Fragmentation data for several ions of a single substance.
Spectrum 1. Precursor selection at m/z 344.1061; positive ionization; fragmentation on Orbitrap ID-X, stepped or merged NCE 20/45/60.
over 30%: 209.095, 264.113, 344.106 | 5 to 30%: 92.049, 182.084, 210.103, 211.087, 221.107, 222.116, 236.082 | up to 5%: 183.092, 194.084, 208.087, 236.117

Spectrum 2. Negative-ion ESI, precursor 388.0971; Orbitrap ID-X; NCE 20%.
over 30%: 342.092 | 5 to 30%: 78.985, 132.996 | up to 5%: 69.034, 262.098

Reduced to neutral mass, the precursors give 343.0988 from 344.1061 as [M+H]+, 343.0989 from 388.0971 as [M+HCOO]-.
Question: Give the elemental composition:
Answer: C17H17N3O3S
Question: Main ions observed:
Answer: from the [M+H]+ precursor, 264.113 C16H14N3O+; 236.082 C14H10N3O+; 210.103 C13H12N3+; 92.049 C6H6N+
Question: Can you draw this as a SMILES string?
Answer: CS(=O)(=O)CCC(=O)Nc1ccc(-n2cnc3ccccc32)cc1
